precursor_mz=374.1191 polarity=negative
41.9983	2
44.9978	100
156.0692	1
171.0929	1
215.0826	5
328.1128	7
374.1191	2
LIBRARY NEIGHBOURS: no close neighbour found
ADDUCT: [M+HCOO]-
FORMULA: C17H19N3O2S
PRECURSOR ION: C18H20N3O4S-
SMILES: Cn1cc(C(O)CNC(=O)NCc2cccs2)c2ccccc21
INSTRUMENT: Orbitrap ID-X, MSn scans merged into one pseudo-MS2
COLLISION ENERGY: merged NCE 15/20/40/60
